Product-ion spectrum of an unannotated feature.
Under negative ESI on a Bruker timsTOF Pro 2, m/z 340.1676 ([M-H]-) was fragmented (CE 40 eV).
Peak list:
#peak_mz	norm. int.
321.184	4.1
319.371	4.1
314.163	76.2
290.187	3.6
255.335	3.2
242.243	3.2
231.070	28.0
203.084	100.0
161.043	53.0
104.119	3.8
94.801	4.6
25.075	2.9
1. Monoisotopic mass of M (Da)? 341.1739
2. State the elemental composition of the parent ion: C19H22N3O3-
3. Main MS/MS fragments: 314.163 C18H22N2O3-; 203.084 C11H11N2O2-
4. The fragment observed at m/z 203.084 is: C11H11N2O2-
5. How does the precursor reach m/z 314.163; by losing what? CN
6. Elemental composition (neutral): C19H23N3O3
7. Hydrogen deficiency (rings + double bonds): 10
8. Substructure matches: amide; phenol; nitrile; benzene ring; piperazine
9. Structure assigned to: 1-[4-(3-hydroxybenzoyl)piperazine-1-carbonyl]cyclohexane-1-carbonitrile
10. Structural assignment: C1CCCC(C#N)(C(=O)N2CCN(C(=O)c3cccc(O)c3)CC2)C1
